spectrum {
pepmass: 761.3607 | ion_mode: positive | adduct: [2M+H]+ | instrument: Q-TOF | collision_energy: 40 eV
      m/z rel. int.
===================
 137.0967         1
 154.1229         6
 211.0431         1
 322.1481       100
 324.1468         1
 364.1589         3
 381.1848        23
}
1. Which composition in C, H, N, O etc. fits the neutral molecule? C19H28N2O4S
2. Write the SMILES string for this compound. CC1(C)Cc2cccc(S(=O)(=O)NC(CC(N)=O)C3CCCCC3)c2O1
